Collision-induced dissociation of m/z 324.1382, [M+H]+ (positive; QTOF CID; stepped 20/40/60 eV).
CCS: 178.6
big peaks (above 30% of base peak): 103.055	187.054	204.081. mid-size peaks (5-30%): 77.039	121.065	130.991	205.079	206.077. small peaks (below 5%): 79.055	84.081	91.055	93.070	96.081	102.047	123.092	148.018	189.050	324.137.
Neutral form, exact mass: 323.1304. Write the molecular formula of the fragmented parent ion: C15H22N3O3S+. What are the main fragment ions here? 206.077 C10H12N3S+, 130.991 C3H3N2O2S+, 121.065 C8H9O+, 103.055 C8H7+, 91.055 C7H7+, 79.055 C6H7+, 77.039 C6H5+. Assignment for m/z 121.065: C8H9O+. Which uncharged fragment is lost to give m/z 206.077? C5H10O3. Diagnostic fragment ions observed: 91.055 = benzyl/tropylium; 77.039 = phenyl. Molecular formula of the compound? C15H21N3O3S. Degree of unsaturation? 7. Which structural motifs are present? alcohol, sulfonamide, benzene ring, imidazole. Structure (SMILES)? CC(C)Cn1cnc(S(=O)(=O)NC(CO)c2ccccc2)c1.
